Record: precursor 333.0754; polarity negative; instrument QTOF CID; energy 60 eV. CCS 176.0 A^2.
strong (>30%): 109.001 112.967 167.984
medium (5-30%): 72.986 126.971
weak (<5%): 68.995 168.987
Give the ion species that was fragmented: [M-H]-. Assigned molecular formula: C11H13F3N6OS. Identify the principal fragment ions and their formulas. 167.984 C3HF3N3S-. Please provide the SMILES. CC(C)Cn1cc(NC(=O)Nc2nnc(C(F)(F)F)s2)cn1. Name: 3-[1-(2-methylpropyl)-1H-pyrazol-4-yl]-1-[5-(trifluoromethyl)-1,3,4-thiadiazol-2-yl]urea.
